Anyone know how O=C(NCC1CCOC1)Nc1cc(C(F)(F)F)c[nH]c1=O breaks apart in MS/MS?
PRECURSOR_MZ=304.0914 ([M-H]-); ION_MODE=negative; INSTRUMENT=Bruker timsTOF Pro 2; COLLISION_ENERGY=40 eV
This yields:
m/z 134.9999: 6 / m/z 157.0217: 99 <C6H3F2N2O-> / m/z 177.0280: 94 <C6H4F3N2O-> / m/z 183.0017: 32 <C7HF2N2O2-> / m/z 203.0077: 100 <C7H2F3N2O2->
CCS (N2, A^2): 164.9
